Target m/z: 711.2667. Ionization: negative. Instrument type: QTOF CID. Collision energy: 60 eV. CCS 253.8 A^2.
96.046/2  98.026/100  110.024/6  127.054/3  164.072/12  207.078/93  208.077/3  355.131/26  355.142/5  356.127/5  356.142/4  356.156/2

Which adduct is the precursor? [2M-H]-. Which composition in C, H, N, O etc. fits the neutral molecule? C19H20N2O5. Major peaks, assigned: 355.131 C19H19N2O5-, 207.078 C10H11N2O3-, 98.026 C4H4NO2-. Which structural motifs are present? carboxylic acid; amide; lactam; benzene ring; furan. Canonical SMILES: C(c1ccco1)N1CC(C(=O)NC(CC(=O)O)c2ccccc2)CC1=O.
